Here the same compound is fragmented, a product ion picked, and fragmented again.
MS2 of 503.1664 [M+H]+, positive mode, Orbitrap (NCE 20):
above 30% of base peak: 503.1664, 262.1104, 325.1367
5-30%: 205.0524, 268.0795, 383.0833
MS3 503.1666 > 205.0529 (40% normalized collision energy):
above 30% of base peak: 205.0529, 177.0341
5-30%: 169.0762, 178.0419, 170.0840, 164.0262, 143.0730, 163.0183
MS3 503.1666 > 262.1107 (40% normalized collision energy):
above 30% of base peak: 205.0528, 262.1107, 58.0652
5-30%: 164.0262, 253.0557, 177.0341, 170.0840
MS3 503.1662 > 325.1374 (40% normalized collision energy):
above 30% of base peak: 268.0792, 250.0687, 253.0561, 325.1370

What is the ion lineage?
C28H28ClN4OS+ -(C17H18N2OS)-> C11H10ClN2+
C28H28ClN4OS+ -(C14H11NOS)-> C14H17ClN3+
C28H28ClN4OS+ -(C9H7ClN2)-> C19H21N2OS+
Formula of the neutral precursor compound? C28H27ClN4OS
Proposed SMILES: c1c(Cl)ccc2c(NCCN(C)CCNc3ccc(C)c4sc5ccccc5c(=O)c34)ccnc12
